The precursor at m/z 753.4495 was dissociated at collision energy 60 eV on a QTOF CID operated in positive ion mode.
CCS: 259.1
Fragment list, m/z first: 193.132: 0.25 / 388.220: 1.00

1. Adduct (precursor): [2M+Na]+
2. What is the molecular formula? C17H30F3N3O2
3. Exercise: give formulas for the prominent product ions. 193.132 C9H18N2NaO+
4. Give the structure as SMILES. CN(C)C(=O)CC1CCN(C(=O)NC(CC(C)(C)C)C(F)(F)F)CC1
5. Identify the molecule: 4-[(dimethylcarbamoyl)methyl]-N-(1,1,1-trifluoro-4,4-dimethylpentan-2-yl)piperidine-1-carboxamide
